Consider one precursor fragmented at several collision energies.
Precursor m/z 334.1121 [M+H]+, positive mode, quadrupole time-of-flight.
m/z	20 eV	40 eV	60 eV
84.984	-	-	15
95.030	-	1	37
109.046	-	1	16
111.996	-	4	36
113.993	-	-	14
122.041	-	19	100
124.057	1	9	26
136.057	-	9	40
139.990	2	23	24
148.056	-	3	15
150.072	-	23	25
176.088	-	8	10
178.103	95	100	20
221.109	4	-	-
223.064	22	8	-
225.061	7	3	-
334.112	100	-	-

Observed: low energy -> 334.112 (C17H18ClFN3O+) base peak; high energy -> 122.041 (C7H5FN+) base peak.
fragments: 223.064 C11H12ClN2O+; 178.103 C11H13FN+; 176.088 C11H11FN+; 150.072 C9H9FN+; 148.056 C9H7FN+; 139.990 C6H3ClNO+; 136.057 C8H7FN+; 124.057 C7H7FN+
formula: C17H17ClFN3O
smiles: O=C(NC1CCCN(c2ccccc2F)C1)c1ccncc1Cl
